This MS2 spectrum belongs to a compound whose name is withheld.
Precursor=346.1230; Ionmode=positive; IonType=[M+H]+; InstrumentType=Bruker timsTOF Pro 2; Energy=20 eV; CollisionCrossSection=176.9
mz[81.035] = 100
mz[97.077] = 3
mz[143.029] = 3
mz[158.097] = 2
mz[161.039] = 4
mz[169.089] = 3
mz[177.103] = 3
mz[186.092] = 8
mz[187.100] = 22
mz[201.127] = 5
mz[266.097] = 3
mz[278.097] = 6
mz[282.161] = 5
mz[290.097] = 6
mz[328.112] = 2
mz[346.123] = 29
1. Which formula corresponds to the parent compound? C17H19N3O3S
2. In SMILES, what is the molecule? Cc1ccc(N(Cc2ccco2)S(=O)(=O)c2cn(C)c(C)n2)cc1
3. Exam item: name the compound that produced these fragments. N-[(furan-2-yl)methyl]-1,2-dimethyl-N-(4-methylphenyl)-1H-imidazole-4-sulfonamide
